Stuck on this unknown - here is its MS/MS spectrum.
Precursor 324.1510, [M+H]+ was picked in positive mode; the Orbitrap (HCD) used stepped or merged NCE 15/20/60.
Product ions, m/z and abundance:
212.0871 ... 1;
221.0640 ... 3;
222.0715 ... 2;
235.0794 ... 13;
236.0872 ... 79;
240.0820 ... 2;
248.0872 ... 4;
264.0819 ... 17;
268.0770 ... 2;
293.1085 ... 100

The [M+H]+ assignment implies a neutral mass of 324.1510 - 1.0073 = 323.1437 Da.
formula_candidates=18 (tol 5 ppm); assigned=C19H18FN3O; error=+1.0 ppm; rdbe=12
Observed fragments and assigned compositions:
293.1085 C18H14FN2O+, loss of methylamine (CH5N)
264.0819 C17H11FNO+, loss of C2H8N2
248.0872 C17H11FN+, loss of C2H8N2O
236.0872 C16H11FN+, loss of C3H8N2O
235.0794 C16H10FN+, loss of C3H9N2O
Likely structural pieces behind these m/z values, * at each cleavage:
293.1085 *Cc1ccc(-c2[nH]c3cc(F)cc4c3c2CCNC4=O)cc1
Which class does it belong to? Indoles
Assigned: Rucaparib / C19H18FN3O / CNCc1ccc(-c2[nH]c3cc(F)cc4c3c2CCNC4=O)cc1
